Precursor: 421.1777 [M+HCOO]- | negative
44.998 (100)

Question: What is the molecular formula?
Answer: C20H25FN2O4
Question: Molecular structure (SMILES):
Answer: O=C(C1CC(=O)N(c2ccc(F)cc2)C1)N1CCOCC2(CCOCC2)C1
Question: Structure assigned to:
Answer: 4-{3,8-dioxa-11-azaspiro[5.6]dodecane-11-carbonyl}-1-(4-fluorophenyl)pyrrolidin-2-one
Question: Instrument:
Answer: Orbitrap ID-X
Question: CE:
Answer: 15% (normalized)
